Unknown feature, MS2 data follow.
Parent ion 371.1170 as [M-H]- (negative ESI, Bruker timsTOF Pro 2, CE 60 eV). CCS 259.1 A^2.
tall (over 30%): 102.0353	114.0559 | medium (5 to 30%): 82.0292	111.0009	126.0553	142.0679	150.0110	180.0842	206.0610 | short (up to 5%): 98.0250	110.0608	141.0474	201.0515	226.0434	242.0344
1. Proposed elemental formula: C20H21ClN2O3
2. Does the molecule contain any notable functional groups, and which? carboxylic acid, amide, tertiary amine, benzene ring, pyrrolidine, aryl chloride
3. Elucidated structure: O=C(CN1CCCC1C(=O)O)NC(c1ccccc1)c1cccc(Cl)c1
